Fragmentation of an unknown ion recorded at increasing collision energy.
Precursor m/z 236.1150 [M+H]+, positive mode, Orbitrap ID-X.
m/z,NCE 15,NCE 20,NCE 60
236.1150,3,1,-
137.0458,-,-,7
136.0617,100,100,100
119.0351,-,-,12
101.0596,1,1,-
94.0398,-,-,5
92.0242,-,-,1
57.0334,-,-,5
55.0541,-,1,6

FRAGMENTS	136.0617 C5H6N5+; 119.0351 C5H3N4+
FORMULA	C10H13N5O2
SMILES	Nc1ncnc2c1ncn2C1CCC(CO)O1
NAME	2',3'-Dideoxyadenosine
